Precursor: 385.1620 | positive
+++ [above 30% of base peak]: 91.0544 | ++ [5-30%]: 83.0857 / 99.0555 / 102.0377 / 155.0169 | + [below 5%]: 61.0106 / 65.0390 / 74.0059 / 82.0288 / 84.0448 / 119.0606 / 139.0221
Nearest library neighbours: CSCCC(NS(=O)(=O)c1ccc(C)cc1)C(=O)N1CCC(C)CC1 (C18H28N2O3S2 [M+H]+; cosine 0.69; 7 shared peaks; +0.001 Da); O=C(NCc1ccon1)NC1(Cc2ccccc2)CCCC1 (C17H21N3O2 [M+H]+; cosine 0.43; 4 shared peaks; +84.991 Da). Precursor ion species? [M+H]+. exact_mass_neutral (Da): 384.1541. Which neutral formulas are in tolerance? C20H23F3O4 (-0.3 ppm), C18H28N2O3S2 (+1.5 ppm), C12H26Cl2N8O2 (-2.2 ppm); 105 CHNOPSFCl formulas within 10 ppm. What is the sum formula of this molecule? C18H28N2O3S2. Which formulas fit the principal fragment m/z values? 155.0169 C7H7O2S+, 139.0221 C7H7OS+, 102.0377 C4H8NS+, 91.0544 C7H7+, 83.0857 C6H11+, 65.0390 C5H5+. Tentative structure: N(C(=O)C(CCSC)NS(=O)(=O)c1ccc(C)cc1)C1CCCCC1. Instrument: Bruker timsTOF Pro 2. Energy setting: 60 eV. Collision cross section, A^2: 193.0.
